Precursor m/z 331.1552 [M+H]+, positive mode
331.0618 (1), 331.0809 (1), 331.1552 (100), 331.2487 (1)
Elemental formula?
C20H18N4O
Instrument:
Orbitrap ID-X
Which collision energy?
NCE 20
